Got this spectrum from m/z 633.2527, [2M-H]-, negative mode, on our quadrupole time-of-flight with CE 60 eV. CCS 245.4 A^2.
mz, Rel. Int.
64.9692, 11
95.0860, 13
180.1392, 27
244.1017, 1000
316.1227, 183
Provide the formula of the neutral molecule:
C14H23NO5S
Report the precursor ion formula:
C28H45N2O10S2-
Substructure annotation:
carboxylic acid, amide, sulfone
Molecular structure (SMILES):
CC(C)N(CCC(=O)O)C(=O)C1CC12CCS(=O)(=O)CC2
